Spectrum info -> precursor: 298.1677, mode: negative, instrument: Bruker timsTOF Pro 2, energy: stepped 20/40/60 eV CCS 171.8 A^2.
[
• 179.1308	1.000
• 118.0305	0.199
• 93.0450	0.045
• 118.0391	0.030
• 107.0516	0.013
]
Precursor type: [M-H]-
Formula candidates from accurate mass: C16H21N5O (+1.2 ppm), C16H29NS2 (+2.8 ppm), C14H26N3O2P (-4.3 ppm), C11H21F4N5 (+5.6 ppm), C9H26N5O4P (+9.1 ppm); 16 CHNOPSFCl formulas within 10 ppm
What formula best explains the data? C16H21N5O
Note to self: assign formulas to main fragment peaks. 179.1308 C9H15N4-, 118.0305 C7H4NO-, 93.0450 C5H5N2-
What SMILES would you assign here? CCN1CCN(C(=O)Cc2ccncc2)CC1c1ncc[nH]1
Any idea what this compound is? 1-[4-ethyl-3-(1H-imidazol-2-yl)piperazin-1-yl]-2-(pyridin-4-yl)ethan-1-one
